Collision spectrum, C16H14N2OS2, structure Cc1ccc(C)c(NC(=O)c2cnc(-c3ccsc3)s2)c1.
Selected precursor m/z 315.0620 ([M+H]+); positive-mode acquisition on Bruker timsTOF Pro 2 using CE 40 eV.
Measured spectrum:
<peaks>
{124.0218, 0.03}
{126.9676, 0.03}
{136.0222, 0.05}
{165.9784, 0.22}
{167.9940, 1.00}
{193.9740, 0.06}
{315.0632, 0.04}
</peaks>
Collision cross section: 172.2
